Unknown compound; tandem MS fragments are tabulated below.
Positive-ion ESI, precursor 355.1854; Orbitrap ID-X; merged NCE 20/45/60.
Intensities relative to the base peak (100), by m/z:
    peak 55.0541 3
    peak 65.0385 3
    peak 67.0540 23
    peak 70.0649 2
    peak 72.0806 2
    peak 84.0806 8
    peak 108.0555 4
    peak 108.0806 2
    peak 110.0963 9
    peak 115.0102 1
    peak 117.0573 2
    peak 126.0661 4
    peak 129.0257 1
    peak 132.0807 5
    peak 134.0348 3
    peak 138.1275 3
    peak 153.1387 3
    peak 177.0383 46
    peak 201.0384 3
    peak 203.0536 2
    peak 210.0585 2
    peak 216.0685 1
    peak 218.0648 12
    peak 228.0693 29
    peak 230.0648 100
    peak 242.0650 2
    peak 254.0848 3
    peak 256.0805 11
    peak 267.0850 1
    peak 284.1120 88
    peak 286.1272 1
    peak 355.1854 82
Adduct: [M+H]+
Formula: C16H21F3N6
Smiles: Cc1cc(N2CCCC(N3CCCC3)C2)n2nc(C(F)(F)F)nc2n1
